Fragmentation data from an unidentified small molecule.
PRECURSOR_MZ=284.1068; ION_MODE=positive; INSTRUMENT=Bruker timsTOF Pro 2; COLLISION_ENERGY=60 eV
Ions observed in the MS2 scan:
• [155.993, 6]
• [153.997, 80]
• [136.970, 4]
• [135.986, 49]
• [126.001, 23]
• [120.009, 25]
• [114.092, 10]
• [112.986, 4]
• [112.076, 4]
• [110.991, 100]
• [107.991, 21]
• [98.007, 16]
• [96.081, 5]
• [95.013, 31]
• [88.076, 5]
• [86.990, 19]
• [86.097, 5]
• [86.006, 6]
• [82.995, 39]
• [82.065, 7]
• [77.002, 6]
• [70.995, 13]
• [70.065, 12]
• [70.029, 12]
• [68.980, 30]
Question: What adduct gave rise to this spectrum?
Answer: [M+H]+
Question: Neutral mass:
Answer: 283.0991
Question: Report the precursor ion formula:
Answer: C12H18N3O3S+
Question: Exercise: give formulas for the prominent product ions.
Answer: 153.997 C6H4NO2S+; 135.986 C6H2NOS+; 110.991 C5H3OS+; 95.013 C5H3O2+; 82.995 C4H3S+
Question: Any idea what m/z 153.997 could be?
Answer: C6H4NO2S+
Question: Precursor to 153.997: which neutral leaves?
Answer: C6H14N2O
Question: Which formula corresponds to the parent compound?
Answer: C12H17N3O3S
Question: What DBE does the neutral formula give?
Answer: 6
Question: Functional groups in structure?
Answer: amide, tertiary amine, morpholine, thiophene
Question: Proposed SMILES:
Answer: NC(=O)c1csc(C(=O)NCC2CN(C)CCO2)c1
